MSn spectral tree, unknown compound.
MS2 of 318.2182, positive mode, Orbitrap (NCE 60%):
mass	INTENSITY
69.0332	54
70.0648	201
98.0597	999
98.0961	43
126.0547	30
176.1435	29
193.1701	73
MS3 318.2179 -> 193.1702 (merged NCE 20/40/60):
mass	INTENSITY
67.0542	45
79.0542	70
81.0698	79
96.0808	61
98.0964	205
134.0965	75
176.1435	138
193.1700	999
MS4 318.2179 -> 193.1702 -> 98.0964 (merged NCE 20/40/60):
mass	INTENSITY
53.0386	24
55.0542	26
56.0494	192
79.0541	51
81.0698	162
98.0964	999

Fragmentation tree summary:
C18H28N3O2+ -(C6H7NO2)-> C12H21N2+ -(C6H9N)-> C6H12N+
Precursor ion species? [M+H]+
Formula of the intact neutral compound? C18H27N3O2
Give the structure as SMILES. O=C1CCCN1CC(=O)N1N=C2CCCCC2C12CCCCC2
